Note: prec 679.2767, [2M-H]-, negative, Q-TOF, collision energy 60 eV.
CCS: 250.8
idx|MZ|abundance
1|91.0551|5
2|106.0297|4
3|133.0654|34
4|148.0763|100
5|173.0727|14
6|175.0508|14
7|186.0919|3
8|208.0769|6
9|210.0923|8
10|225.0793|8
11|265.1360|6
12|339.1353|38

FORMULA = C19H20N2O4
SMILES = Cc1cc(C(=O)O)cc(C(=O)N(C)C2CCOC2c2cccnc2)c1
NAME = rac-3-methyl-5-{methyl[(2R,3S)-2-(pyridin-3-yl)oxolan-3-yl]carbamoyl}benzoic acid
